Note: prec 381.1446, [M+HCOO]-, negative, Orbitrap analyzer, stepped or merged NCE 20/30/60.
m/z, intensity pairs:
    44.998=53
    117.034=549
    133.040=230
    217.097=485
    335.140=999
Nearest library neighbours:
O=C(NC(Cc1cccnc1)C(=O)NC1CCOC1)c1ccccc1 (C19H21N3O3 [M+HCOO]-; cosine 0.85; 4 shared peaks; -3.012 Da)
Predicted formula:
C20H20N2O3
What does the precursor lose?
CH2O2 (formic acid from the adduct) to 335.140
Rings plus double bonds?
12
Q: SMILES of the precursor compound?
CC(C)CC(=O)Nc1ccc(NC(=O)c2cc3ccccc3o2)cc1
